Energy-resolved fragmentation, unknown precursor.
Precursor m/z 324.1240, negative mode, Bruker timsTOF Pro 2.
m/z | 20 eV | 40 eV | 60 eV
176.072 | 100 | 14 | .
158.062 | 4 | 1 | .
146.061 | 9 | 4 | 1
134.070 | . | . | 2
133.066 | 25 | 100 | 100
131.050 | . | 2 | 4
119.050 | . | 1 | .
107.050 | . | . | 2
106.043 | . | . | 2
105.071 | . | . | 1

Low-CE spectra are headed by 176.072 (C10H10NO2-); high-CE spectra are headed by 133.066 (C9H9O-).
Which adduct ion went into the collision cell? [M-H]-. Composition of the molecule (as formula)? C19H19NO4. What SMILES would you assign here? O=C(NCC(C(=O)O)c1ccccc1)C1COc2ccccc2C1.
